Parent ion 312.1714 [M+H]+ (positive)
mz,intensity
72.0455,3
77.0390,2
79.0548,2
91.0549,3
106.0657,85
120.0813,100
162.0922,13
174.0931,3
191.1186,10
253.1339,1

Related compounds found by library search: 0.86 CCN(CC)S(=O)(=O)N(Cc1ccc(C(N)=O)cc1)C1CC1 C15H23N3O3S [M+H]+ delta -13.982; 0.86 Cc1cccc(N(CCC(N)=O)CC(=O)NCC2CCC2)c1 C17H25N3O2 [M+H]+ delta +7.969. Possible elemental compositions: C12H27Cl2N5 (-0.7 ppm), C18H21N3O2 (+2.4 ppm), C14H27ClFNO3 (-7.2 ppm); 24 CHNOPSFCl formulas within 10 ppm. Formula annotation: C18H21N3O2. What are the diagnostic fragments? 77.0390 = phenyl. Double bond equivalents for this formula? 10. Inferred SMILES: C(C(=O)Nc1ccccc1)N(CCC(N)=O)c1cccc(C)c1. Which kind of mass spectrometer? Bruker timsTOF Pro 2. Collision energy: 40 eV. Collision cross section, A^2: 176.2.
